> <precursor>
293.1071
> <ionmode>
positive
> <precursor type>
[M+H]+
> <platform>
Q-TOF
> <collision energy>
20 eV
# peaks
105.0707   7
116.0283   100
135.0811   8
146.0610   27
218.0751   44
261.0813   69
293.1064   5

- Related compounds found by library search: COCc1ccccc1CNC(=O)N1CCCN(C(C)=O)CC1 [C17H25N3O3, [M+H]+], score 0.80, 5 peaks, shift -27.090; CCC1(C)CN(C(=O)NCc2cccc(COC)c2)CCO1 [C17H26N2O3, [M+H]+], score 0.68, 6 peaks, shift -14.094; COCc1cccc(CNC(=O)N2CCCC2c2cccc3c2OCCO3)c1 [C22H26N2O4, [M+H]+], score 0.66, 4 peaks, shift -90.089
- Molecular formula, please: C13H16N4O2S
- Structure, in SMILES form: COCc1cccc(CNC(=O)Nc2nnc(C)s2)c1
